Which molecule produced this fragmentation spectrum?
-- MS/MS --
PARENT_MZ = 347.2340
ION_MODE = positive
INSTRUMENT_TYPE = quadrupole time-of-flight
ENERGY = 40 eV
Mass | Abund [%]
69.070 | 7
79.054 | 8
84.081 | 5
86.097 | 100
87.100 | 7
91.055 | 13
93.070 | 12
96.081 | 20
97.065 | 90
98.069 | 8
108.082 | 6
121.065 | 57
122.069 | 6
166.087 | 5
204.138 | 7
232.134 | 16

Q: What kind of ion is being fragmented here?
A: [M+H]+
Q: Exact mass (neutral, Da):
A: 346.2256
Q: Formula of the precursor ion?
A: C20H31N2O3+
Q: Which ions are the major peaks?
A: 121.065 C8H9O+; 97.065 C6H9O+; 86.097 C5H12N+
Q: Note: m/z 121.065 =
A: C8H9O+
Q: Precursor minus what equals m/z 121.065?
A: C12H22N2O2
Q: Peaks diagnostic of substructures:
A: 84.081 = tetrahydropyridinium (piperidine type)
Q: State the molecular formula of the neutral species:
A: C20H30N2O3
Q: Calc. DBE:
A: 7
Q: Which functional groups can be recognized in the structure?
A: amide, tertiary amine, benzene ring, piperidine
Q: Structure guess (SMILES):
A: Cc1ccc(OCC(=O)NCC2(N3CCCCC3)CCOCC2)cc1
